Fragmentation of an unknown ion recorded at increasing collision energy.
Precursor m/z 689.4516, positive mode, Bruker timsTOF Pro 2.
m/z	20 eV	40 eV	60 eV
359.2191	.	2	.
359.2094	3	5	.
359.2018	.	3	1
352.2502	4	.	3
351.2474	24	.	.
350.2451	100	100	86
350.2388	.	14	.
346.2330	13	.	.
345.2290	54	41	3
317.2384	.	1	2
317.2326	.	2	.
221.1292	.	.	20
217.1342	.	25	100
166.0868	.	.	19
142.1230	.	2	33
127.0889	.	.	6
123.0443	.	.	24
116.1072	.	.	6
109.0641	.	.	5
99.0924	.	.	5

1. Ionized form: [2M+H]+
2. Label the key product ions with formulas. 345.2290 C19H29N4O2+; 217.1342 C13H17N2O+; 123.0443 C7H7O2+
3. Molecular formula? C19H28N4O2
4. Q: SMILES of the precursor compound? CCN1CCN(c2ccc(C(=O)N3CCCNC(=O)C3C)cc2)CC1
